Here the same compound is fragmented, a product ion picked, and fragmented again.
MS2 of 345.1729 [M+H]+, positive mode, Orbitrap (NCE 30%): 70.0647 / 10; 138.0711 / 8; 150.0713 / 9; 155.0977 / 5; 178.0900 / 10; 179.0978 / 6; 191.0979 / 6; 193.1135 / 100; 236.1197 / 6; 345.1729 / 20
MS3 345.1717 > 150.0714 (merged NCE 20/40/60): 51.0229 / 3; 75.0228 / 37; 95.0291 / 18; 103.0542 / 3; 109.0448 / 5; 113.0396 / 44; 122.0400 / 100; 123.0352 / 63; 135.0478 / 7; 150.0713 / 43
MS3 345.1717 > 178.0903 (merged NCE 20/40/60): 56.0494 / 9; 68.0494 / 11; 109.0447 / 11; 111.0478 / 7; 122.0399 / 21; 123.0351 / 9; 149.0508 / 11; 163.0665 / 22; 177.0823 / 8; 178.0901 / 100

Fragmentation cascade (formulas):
C18H22FN4O2+ -(C9H13N3O2)-> C9H9FN+
C18H22FN4O2+ -(C8H11N2O2)-> C10H11FN2+
1. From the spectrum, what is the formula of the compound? C18H21FN4O2
2. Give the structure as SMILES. N(N=C(C)c1ccco1)C(=O)CN1CCN(c2ccc(F)cc2)CC1
